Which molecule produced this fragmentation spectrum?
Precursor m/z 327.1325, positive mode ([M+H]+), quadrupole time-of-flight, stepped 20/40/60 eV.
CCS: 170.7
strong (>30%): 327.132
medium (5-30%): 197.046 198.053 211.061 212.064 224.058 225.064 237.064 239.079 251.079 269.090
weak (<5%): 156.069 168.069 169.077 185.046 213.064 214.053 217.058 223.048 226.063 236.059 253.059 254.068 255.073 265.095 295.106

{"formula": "C16H17F3N2O2", "smiles": "COC1CC(CO)N(c2ccnc3cc(C(F)(F)F)ccc23)C1"}
